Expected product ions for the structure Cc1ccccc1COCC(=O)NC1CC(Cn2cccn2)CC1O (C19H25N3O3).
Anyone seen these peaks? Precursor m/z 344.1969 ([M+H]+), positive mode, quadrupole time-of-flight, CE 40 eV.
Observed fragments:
<mz>77.0389</mz><i>5</i>(C6H5+) <mz>79.0543</mz><i>6</i>(C6H7+) <mz>96.0810</mz><i>2</i>(C6H10N+) <mz>103.0545</mz><i>4</i>(C8H7+) <mz>105.0703</mz><i>100</i>(C8H9+)
Ion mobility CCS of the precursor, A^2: 183.9
